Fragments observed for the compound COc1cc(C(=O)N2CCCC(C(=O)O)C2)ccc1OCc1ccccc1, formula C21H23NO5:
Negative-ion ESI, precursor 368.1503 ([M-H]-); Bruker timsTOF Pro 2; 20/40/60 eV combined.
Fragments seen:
# MZ	Abund	Ion
107.013	7
122.037	11	C7H6O2-
150.032	8	C8H6O3-
163.027	32	C8H5NO3-
164.036	2	C8H6NO3-
177.043	38	C9H7NO3-
178.051	56	C9H8NO3-
192.067	22	C10H10NO3-
217.074	5	C12H11NO3-
218.082	3	C12H12NO3-
232.098	12	C13H14NO3-
233.105	36	C13H15NO3-
277.095	8	C14H15NO5-
324.161	22	C20H22NO3-
368.150	100	C21H22NO5-
Collision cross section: 198.5
